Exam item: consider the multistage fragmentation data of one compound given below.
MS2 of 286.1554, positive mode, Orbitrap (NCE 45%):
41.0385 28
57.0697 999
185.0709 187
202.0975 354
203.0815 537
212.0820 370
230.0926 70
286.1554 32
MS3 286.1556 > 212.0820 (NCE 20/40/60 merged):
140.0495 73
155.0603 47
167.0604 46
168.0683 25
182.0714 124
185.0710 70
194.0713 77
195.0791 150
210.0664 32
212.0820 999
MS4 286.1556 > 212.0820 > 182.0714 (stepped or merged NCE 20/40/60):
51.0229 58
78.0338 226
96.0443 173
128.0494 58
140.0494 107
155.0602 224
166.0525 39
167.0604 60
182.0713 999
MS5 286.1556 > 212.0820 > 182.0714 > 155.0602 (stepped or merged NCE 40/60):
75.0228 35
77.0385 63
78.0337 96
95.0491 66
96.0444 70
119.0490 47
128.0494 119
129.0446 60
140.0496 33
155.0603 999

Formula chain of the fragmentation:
C16H20N3O2+ -(C4H10O)-> C12H10N3O+ -(CH2O)-> C11H8N3+ -(CHN)-> C10H7N2+
ADDUCT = [M+H]+
FORMULA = C16H19N3O2
SMILES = CC(C)(C)C(=O)Nc1ccc(-c2cc(CO)ccn2)cn1
NAME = N-[4-(hydroxymethyl)-[2,3'-bipyridin]-6'-yl]-2,2-dimethylpropanamide
